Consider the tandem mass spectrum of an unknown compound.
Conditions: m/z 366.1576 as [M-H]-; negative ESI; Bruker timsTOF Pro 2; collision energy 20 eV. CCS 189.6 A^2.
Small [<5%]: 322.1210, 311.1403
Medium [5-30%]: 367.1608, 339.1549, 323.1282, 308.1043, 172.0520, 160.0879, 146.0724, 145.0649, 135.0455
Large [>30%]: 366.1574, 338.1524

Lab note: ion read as [M-H]-, so M = 366.1576 + 1.0073 = 367.1649 Da.
10 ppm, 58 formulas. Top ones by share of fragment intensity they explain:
C19H21N5O3 +1.2 ppm, 83%
C16H22FN5O4 -1.9 ppm, 83%
C14H22ClN9O +3.5 ppm, 83%
Coverage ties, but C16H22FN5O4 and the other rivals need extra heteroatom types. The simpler C19H21N5O3 is right (+1.2 ppm; RDBE 12).
Taking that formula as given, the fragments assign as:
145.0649 C10H9O-, loss of C9H11N5O2
135.0455 C8H7O2-, loss of C11H13N5O
Rough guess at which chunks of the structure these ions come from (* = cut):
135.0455 *c1ccc(OC)c(OC)c1
Result: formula C19H21N5O3, SMILES COc1ccc(CCC(=O)Nc2cc(-n3cnnn3)ccc2C)cc1OC
